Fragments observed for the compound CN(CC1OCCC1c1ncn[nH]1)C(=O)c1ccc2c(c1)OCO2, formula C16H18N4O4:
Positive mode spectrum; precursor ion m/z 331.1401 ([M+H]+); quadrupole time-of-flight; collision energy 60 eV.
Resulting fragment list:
data <- data.frame(mz_values = c(65.0391, 121.0287, 122.0723, 149.0236),
  intensity_values = c(7, 100, 3, 91))
